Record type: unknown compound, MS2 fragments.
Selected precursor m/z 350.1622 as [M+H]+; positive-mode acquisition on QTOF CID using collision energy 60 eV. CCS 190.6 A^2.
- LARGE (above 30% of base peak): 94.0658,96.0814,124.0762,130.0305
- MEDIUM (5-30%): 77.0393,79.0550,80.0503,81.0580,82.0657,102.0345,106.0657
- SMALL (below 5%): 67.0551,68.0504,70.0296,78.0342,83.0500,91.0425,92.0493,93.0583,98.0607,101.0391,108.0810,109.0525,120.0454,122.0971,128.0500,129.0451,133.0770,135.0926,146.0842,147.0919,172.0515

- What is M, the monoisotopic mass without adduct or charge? 349.1539
- Fragment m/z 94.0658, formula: C6H8N+
- Anything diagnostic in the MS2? 77.0393 = phenyl
- What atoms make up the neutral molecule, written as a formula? C19H19N5O2
- Contained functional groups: tertiary amine, nitrile, benzene ring, morpholine
- Tentative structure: Cn1cccc1C1COCCN1Cc1nnc(-c2ccc(C#N)cc2)o1
- Proper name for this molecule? 4-(5-{[3-(1-methyl-1H-pyrrol-2-yl)morpholin-4-yl]methyl}-1,3,4-oxadiazol-2-yl)benzonitrile
